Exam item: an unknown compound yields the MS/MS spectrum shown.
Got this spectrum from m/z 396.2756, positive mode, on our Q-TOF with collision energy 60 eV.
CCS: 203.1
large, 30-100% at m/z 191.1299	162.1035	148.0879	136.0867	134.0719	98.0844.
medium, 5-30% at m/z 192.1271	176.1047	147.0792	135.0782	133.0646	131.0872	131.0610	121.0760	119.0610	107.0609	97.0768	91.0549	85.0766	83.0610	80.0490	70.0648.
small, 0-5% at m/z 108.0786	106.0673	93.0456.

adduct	[M+H]+
precursor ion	C23H34N5O+
fragments	191.1299 C10H15N4+; 162.1035 C9H12N3+; 148.0879 C8H10N3+; 136.0867 C7H10N3+; 98.0844 C5H10N2+
formula	C23H33N5O
groups	alcohol, tertiary amine, aniline nitrogen, benzene ring, piperazine, pyrimidine
smiles	c1ccc2c(c1)CCCC2N(CCCO)Cc1cnc(N2CCN(C)CC2)nc1
